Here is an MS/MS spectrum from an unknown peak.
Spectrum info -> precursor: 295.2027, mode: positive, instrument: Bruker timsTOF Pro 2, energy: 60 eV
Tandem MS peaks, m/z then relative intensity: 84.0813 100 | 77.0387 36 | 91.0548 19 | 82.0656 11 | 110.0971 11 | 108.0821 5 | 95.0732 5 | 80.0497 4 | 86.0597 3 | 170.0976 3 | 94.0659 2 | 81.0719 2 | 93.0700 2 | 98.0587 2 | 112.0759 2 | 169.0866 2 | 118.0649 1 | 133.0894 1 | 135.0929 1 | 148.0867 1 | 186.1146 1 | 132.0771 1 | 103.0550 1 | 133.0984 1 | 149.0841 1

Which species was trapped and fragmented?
[M+H]+
Give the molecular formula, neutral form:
C16H26N2O3
Structure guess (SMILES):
CCOC1CC(NC(=O)C2(C)CCCNC2=O)C12CCC2
Which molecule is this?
N-{3-ethoxyspiro[3.3]heptan-1-yl}-3-methyl-2-oxopiperidine-3-carboxamide
